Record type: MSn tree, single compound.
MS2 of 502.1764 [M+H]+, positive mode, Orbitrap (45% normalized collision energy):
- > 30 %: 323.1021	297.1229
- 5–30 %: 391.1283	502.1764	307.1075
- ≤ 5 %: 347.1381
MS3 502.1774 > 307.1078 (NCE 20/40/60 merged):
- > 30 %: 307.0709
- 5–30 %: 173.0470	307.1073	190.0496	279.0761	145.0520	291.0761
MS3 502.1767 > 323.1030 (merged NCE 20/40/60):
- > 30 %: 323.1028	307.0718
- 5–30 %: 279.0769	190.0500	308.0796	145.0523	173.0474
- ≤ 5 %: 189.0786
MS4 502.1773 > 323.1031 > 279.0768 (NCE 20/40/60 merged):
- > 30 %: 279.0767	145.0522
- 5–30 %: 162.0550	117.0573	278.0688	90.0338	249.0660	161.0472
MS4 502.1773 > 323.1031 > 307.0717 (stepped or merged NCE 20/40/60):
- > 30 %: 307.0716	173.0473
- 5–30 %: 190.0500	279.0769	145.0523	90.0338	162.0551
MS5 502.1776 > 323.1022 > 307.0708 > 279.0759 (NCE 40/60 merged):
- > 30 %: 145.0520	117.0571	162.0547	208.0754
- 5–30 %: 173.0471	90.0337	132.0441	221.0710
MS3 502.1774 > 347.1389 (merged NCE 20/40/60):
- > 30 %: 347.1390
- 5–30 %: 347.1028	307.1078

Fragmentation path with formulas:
C28H25FN3O5+ -(C10H10FNO2)-> C18H15N2O3+
C28H25FN3O5+ -(C10H10FNO)-> C18H15N2O4+ -(C2H4O)-> C16H11N2O3+
C28H25FN3O5+ -(C10H10FNO)-> C18H15N2O4+ -(CH4)-> C17H11N2O4+ -(CO)-> C16H11N2O3+
C28H25FN3O5+ -(C7H6FNO2)-> C21H19N2O3+
FORMULA: C28H24FN3O5
SMILES: COc1cc2nccc(Oc3ccc(NC(=O)C4(C(=O)Nc5ccc(F)cc5)CC4)cc3)c2cc1OC
NAME: Cabozantinib
